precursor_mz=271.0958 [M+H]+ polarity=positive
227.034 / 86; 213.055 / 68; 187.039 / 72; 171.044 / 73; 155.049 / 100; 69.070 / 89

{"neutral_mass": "270.0892", "candidate_formulas": "C11H14F4O3 (+2.3 ppm), C16H14O4 (-2.5 ppm), C8H16ClFN4O3 (-3.6 ppm); 15 CHNOPSFCl formulas within 5 ppm", "formula": "C16H14O4", "precursor_ion": "C16H15O4+", "name": "Alloimperatorin", "smiles": "CC(C)=CCc1c2ccoc2c(O)c2oc(=O)ccc12", "reported_from": "Angelica dahurica", "instrument": "Orbitrap ID-X", "collision_energy": "NCE 60%"}
